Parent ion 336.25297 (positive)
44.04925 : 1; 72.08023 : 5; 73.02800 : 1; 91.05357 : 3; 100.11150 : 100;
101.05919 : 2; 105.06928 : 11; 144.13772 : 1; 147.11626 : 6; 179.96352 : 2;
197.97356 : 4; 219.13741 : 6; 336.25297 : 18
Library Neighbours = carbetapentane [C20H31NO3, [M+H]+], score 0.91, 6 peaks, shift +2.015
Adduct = [M+H]+
Formula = C20H33NO3
Fragments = 219.13741 C14H19O2+; 147.11626 C11H15+; 100.11150 C6H14N+
Rdbe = 5
Class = Phenylpropanes
Smiles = CCN(CC)CCOCCOC(=O)C(CC)(CC)c1ccccc1
Name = Oxeladin
Instrument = Orbitrap ID-X
Collision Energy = NCE 30
